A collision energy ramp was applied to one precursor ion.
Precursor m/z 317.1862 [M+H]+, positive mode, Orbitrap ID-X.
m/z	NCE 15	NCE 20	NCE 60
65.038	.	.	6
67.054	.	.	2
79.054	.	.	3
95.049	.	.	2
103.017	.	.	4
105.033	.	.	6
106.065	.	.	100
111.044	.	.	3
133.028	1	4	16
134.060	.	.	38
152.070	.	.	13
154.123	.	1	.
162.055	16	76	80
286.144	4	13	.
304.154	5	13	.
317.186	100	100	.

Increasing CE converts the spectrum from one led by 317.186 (C18H25N2O3+) to one led by 106.065 (C7H8N+).
- What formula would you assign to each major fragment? 286.144 C17H20NO3+, 162.055 C9H8NO2+, 152.070 C8H10NO2+, 134.060 C8H8NO+, 133.028 C8H5O2+, 106.065 C7H8N+
- Elemental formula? C18H24N2O3
- Deduced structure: CNC(=O)c1cccc(C(=O)N2CCC(C3CCOCC3)C2)c1
